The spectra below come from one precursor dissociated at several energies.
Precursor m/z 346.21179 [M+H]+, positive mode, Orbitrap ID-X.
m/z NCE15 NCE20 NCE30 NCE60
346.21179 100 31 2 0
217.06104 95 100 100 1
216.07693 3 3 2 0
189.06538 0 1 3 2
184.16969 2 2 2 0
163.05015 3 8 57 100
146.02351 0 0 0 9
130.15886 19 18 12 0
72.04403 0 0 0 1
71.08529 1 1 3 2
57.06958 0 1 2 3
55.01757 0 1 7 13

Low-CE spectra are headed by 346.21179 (C19H28N3O3+); high-CE spectra are headed by 163.05015 (C8H7N2O2+).
fragments	217.06104 C11H9N2O3+, 163.05015 C8H7N2O2+, 130.15886 C8H20N+, 55.01757 C3H3O+
formula	C19H27N3O3
smiles	CCCCC(CC)CNC(=O)CCn1c(=O)[nH]c2ccccc2c1=O
